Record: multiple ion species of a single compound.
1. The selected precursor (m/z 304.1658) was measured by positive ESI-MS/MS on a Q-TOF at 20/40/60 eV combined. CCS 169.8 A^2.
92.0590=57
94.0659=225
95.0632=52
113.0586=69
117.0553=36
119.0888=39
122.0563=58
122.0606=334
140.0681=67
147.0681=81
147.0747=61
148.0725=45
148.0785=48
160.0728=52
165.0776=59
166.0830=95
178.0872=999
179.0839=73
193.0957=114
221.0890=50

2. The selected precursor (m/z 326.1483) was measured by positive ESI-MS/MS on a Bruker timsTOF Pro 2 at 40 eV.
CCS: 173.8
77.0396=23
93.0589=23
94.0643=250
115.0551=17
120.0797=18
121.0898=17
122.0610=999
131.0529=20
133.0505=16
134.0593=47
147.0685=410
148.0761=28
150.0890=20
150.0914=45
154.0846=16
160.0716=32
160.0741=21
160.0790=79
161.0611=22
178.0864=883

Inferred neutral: 303.1585 from 304.1658 as [M+H]+, 303.1591 from 326.1483 as [M+Na]+
formula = C16H21N3O3
fragments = from the [M+Na]+ precursor, 178.0864 C10H12NO2+; 147.0685 C9H9NO+; 134.0593 C8H8NO+; 122.0610 C7H8NO+; 94.0643 C6H8N+
smiles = n1c(CC(C)C)noc1CN1CC(CO)Oc2ccccc21
